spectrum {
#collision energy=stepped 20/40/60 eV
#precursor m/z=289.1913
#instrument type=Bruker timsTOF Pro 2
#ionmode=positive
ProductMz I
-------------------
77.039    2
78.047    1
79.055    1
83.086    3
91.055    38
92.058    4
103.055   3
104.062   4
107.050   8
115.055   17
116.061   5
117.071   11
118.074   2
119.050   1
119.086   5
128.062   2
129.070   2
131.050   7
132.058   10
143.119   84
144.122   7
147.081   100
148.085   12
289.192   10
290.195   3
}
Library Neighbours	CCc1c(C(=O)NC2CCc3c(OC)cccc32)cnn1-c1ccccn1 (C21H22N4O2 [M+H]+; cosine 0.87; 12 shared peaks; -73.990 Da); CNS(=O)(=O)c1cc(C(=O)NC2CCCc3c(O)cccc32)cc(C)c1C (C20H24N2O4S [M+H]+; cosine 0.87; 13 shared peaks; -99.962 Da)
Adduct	[M+H]+
Candidate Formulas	C17H24N2O2 (+0.9 ppm), C10H24N8S (-1.5 ppm), C14H25FN2O3 (-3.1 ppm), C10H21FN8O (+6.2 ppm); 10 CHNOPSFCl formulas within 10 ppm
Formula	C17H24N2O2
Rdbe	7
Smiles	COc1cccc2c1CCC2NC(=O)NC1CCCCC1
